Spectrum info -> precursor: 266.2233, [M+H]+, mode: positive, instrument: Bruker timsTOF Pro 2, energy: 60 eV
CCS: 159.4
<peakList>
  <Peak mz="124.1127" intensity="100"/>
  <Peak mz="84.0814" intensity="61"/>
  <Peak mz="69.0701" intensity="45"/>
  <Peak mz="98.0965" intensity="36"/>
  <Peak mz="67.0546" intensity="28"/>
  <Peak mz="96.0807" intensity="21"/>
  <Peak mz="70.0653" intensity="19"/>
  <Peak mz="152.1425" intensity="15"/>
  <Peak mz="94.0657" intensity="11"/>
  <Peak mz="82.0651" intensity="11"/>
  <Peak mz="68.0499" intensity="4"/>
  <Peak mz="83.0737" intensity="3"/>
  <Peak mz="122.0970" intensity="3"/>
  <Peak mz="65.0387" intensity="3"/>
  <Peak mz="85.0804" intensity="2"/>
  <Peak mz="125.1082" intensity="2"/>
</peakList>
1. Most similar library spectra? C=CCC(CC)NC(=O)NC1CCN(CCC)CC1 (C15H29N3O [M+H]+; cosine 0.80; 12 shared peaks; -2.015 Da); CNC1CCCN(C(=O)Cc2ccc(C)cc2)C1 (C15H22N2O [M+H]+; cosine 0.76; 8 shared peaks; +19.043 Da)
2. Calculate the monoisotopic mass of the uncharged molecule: 265.2154
3. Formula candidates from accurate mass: C12H28FN3O2 (-2.0 ppm), C15H27N3O (+2.3 ppm), C8H24FN9 (+8.1 ppm)
4. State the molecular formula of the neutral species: C15H27N3O
5. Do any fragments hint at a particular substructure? 84.0814 = tetrahydropyridinium (piperidine type), 70.0653 = pyrrolinium (proline/pyrrolidine immonium)
6. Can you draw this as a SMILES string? C1CC(N2CCCC2C(N)=O)CCN1CC1CCC1
7. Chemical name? 1-[1-(cyclobutylmethyl)piperidin-4-yl]pyrrolidine-2-carboxamide
